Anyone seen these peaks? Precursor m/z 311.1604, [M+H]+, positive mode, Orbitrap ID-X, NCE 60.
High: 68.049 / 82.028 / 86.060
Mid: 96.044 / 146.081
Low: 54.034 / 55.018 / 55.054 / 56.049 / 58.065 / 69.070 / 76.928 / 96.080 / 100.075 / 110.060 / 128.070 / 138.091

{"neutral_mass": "310.1529", "candidate_formulas": "C15H22N2O5 (+0.8 ppm), C16H18N6O (-3.5 ppm), C10H23ClN6O3 (+3.6 ppm), C18H21F3O (-4.3 ppm); 16 CHNOPSFCl formulas within 5 ppm", "formula": "C15H22N2O5", "precursor_ion": "C15H23N2O5+", "fragments": "146.081 C6H12NO3+, 96.044 C5H6NO+, 86.060 C4H8NO+, 82.028 C4H4NO+, 68.049 C4H6N+", "smiles": "COC(=O)C1CC(O)CN1C(=O)C(c1cc(C)no1)C(C)C"}
